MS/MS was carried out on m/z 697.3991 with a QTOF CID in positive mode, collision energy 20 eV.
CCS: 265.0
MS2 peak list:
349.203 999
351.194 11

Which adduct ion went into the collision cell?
[2M+H]+
Exact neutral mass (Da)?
348.1950
Elemental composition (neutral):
C21H24N4O
